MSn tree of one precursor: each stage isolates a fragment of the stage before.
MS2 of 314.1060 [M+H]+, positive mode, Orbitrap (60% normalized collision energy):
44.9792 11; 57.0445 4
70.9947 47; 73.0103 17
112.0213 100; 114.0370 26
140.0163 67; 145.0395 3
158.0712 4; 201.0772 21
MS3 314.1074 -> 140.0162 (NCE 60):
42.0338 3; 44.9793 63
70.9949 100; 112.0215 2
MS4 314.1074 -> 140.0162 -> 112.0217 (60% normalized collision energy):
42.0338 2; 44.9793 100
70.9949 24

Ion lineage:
C15H16N5OS+ -(C9H10N4)-> C6H6NOS+ -(CO)-> C5H6NS+
- Which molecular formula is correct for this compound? C15H15N5OS
- Enter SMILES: Cc1nc(-c2cccc(NC(=O)c3sc(C)nc3C)c2)n[nH]1
